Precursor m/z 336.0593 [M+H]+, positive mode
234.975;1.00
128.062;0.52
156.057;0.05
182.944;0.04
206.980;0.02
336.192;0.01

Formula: C16H18BrNO2
Fragments: 234.975 C11H8BrO+; 156.057 C11H8O+; 128.062 C10H8+
Name: 1-[5-(4-bromophenyl)furan-2-yl]-N-(tetrahydrofuran-2-ylmethyl)methanamine
Smiles: Brc1ccc(-c2ccc(CNCC3CCCO3)o2)cc1
Instrument: Orbitrap ID-X
Collision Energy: merged NCE 15/20/60
